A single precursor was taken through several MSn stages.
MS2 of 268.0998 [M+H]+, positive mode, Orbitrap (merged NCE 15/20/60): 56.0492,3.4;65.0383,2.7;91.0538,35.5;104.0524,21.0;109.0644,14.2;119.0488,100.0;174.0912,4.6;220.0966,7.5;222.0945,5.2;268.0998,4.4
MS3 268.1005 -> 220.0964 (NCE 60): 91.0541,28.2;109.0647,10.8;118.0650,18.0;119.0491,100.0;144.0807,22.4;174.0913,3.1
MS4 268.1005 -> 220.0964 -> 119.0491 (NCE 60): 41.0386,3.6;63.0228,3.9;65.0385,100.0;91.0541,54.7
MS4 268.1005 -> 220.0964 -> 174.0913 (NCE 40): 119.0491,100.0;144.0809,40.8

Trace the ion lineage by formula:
C13H18NO3S+ -(CH4S)-> C12H14NO3+ -(C4H7NO2)-> C8H7O+
C13H18NO3S+ -(CH4S)-> C12H14NO3+ -(CH2O2)-> C11H12NO+
{"formula": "C13H17NO3S", "smiles": "CSCCC(NC(=O)c1ccc(C)cc1)C(=O)O"}
